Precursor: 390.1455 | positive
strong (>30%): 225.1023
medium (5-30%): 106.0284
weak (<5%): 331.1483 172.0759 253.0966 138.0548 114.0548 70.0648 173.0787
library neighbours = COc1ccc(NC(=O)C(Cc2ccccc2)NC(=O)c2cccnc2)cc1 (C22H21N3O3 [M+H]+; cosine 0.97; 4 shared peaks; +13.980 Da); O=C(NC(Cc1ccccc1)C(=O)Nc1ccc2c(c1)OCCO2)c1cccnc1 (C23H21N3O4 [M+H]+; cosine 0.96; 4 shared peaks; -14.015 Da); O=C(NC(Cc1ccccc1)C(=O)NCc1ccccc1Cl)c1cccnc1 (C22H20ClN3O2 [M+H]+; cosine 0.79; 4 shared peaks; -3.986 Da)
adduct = [M+H]+
formula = C22H19N3O4
groups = amide, benzene ring, pyridine
smiles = O=C(NC(Cc1ccccc1)C(=O)Nc1ccc2c(c1)OCO2)c1cccnc1
instrument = Orbitrap ID-X
collision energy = NCE 30
